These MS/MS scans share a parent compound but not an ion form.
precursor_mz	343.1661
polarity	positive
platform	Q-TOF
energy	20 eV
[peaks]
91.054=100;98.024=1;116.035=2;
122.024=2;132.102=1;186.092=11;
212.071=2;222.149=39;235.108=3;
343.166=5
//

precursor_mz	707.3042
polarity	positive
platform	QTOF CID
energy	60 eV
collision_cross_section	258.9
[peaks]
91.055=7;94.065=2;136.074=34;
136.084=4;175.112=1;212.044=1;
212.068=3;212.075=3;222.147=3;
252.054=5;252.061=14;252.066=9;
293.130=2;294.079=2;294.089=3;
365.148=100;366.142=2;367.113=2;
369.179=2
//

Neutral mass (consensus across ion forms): 342.1588 from 343.1661 as [M+H]+; 342.1575 from 707.3042 as [2M+Na]+
1. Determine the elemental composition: C19H22N2O4
2. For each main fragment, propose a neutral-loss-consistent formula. from the [M+H]+ precursor, 186.092 C12H12NO+; 91.054 C7H7+
3. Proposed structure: CC(C)N(CCC(=O)O)C(=O)c1ccc(OCc2ccccc2)nc1
